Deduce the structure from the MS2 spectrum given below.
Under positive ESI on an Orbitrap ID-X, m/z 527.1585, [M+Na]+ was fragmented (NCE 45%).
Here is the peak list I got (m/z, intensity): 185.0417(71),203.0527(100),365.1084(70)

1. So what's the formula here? C18H32O16
2. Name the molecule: Melezitose
3. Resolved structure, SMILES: OC1C(OC2C(O)C(CO)OC2(CO)OC2OC(CO)C(O)C(O)C2O)OC(CO)C(O)C1O
